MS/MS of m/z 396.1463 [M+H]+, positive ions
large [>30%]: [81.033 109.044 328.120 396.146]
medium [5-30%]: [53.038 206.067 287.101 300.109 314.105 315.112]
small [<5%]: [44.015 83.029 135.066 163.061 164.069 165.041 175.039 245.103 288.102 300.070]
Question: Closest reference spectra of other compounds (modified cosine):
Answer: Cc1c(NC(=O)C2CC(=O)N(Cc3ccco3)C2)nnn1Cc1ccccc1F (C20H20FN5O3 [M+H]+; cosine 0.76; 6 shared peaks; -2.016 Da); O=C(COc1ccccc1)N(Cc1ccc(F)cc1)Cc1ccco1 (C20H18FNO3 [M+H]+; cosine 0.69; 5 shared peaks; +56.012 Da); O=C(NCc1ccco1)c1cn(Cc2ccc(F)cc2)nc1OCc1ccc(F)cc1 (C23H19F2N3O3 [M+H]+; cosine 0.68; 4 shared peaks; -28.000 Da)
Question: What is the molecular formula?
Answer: C20H18FN5O3
Question: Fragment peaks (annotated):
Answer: 328.120 C16H15FN5O2+; 287.101 C13H13N5O3+; 206.067 C8H8N5O2+; 109.044 C7H6F+; 81.033 C5H5O+
Question: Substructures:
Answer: benzene ring, furan, imidazole, pyrimidine, aryl fluoride
Question: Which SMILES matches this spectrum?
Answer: Cn1c(=O)n(Cc2ccccc2F)c(=O)c2c1nc1n2CCN1Cc1ccco1
Question: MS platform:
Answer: Orbitrap ID-X
Question: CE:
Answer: merged NCE 20/30/60
